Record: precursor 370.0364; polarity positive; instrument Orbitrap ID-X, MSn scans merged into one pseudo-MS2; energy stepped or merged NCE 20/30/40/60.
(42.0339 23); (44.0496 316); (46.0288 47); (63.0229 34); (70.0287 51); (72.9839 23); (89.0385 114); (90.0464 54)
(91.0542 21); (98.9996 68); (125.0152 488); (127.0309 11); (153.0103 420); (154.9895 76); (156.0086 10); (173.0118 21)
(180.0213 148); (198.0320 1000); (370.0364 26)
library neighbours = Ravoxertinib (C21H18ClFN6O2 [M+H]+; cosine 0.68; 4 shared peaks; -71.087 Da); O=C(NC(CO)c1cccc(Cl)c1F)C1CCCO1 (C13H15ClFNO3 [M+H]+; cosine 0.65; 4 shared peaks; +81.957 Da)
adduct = [M+H]+
formula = C15H13Cl2N3O4
fragments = 198.0320 C9H9ClNO2+; 180.0213 C9H7ClNO+; 154.9895 C7H4ClO2+; 153.0103 C8H6ClO+; 125.0152 C7H6Cl+; 98.9996 C5H4Cl+; 46.0288 CH4NO+; 44.0496 C2H6N+
diagnostic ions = 125.0152 = chlorobenzyl
smiles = NCCOc1ccc(Cl)cc1C(=O)Nc1ccc([N+](=O)[O-])cc1Cl
